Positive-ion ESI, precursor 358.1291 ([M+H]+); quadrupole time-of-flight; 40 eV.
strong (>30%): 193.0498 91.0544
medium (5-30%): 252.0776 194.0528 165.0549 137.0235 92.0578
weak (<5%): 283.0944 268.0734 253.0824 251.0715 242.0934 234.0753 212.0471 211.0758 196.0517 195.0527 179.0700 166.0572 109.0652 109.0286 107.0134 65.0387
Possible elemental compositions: C10H21F2N7OS2 (+0.3 ppm), C16H20FNO7 (-1.6 ppm), C19H19NO6 (+1.6 ppm), C14H19F4NO5 (+5.3 ppm), C23H19NOS (+8.6 ppm); 76 CHNOPSFCl formulas within 10 ppm. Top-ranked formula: C19H19NO6. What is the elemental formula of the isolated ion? C19H20NO6+. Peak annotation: 193.0498 C10H9O4+; 165.0549 C9H9O3+; 91.0544 C7H7+. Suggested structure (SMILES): O=C(NCC(=O)OCc1ccccc1)c1cc(OC)c2c(c1)OCCO2.
